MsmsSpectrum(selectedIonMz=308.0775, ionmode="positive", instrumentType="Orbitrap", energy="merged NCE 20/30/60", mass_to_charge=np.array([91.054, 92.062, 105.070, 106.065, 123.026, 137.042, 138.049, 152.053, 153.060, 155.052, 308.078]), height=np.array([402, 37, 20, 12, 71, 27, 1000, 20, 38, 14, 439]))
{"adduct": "[M+H]+", "formula": "C15H17NO2S2", "smiles": "Cc1ccc(S(C)=NS(=O)(=O)c2ccc(C)cc2)cc1"}
